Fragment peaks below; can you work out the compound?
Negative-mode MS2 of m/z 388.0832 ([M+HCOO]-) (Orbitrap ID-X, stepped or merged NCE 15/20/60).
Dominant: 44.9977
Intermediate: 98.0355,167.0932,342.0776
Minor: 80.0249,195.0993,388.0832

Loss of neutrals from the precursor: CH2O2 (formic acid from the adduct) to 342.0776. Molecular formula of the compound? C15H19Cl2N3O2. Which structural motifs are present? lactam; urea; benzene ring; aryl chloride. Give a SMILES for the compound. CC(CN1CCCC1=O)NC(=O)NCc1cccc(Cl)c1Cl.
